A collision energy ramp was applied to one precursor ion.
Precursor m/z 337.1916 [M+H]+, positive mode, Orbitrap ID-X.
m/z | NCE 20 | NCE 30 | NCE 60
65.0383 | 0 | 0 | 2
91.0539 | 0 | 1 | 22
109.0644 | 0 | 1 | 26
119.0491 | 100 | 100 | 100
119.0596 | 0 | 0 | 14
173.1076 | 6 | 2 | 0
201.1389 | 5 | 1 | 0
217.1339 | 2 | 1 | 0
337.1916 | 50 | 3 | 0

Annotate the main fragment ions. 119.0491 C8H7O+; 91.0539 C7H7+. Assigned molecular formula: C21H24N2O2. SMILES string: Cc1cccc(C(=O)N2CCCN(C(=O)c3cccc(C)c3)CC2)c1.
